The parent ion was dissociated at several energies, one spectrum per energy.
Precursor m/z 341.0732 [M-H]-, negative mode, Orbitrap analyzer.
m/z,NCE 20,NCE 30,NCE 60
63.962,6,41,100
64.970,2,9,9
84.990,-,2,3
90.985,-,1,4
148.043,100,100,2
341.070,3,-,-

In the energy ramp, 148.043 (C5H10NO2S-) starts as the base peak and 63.962 (O2S-) ends as it.
Fragments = 148.043 C5H10NO2S-; 63.962 O2S-
Formula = C15H19ClN2O3S
Smiles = O=C(NC1CCc2c(Cl)cccc21)N1CCCS(=O)(=O)CC1
